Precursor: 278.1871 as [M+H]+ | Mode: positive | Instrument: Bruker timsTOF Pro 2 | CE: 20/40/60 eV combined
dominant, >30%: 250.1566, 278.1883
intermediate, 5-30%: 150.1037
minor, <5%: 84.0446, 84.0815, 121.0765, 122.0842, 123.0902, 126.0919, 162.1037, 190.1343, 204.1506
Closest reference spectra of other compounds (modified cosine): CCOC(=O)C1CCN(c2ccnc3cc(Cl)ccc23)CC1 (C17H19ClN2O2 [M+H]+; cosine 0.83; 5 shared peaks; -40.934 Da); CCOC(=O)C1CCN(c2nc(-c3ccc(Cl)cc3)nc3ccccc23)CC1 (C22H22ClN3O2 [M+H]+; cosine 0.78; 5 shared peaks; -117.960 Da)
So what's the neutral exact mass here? 277.1790
Formulas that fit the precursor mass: C15H23N3O2 (+2.9 ppm), C13H28NO3P (-3.1 ppm), C10H24ClN7 (+6.0 ppm), C8H20FN9O (+8.4 ppm); 8 CHNOPSFCl formulas within 10 ppm
Proposed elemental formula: C15H23N3O2
What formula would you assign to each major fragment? 250.1566 C13H20N3O2+; 150.1037 C8H12N3+; 84.0446 C4H6NO+
Anyone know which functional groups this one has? ester, piperidine, pyrimidine
Canonical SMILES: CCOC(=O)C1CCCN(c2cc(C)nc(CC)n2)C1
